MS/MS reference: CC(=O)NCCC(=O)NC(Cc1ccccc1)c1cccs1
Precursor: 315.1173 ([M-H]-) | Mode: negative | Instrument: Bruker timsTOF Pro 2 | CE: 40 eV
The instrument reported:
[
70.030: 83
82.995: 131
91.055: 158
111.056: 330
116.054: 97
118.066: 1000
129.067: 406
168.083: 222
182.053: 43
186.044: 74
189.102: 90
224.060: 382
224.068: 93
]
Ion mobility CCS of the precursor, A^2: 176.6
